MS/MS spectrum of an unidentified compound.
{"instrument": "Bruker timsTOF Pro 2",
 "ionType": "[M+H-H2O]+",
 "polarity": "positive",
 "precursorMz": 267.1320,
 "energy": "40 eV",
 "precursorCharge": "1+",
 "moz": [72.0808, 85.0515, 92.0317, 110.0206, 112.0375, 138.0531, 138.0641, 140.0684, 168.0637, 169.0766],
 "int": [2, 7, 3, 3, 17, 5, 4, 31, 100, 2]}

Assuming [M+H-H2O]+, what neutral mass results? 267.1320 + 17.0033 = 284.1353 Da.
Taking C11H19F3N2O3 from the 25 candidates at 10 ppm (+1.8 ppm error, RDBE 2).
Explained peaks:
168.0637 C6H9F3NO+, loss of C5H9NO
140.0684 C5H9F3N+, loss of C6H9NO2
138.0641 C6H9F3+, loss of C5H9N2O2
138.0531 C5H7F3N+, loss of C6H11NO2
112.0375 C3H5F3N+, loss of C8H13NO2
110.0206 C3H3F3N+, loss of C8H15NO2
85.0515 C4H7NO+, loss of C7H11F3NO
Which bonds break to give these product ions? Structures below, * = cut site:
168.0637 *C1COCCN1CC(F)(F)F
112.0375 *CN(*)CC(F)(F)F
110.0206 *CN(*)CC(F)(F)F
85.0515 *C1COCCN1*
Record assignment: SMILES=CC(C)(O)CNC(=O)C1COCCN1CC(F)(F)F; formula=C11H19F3N2O3
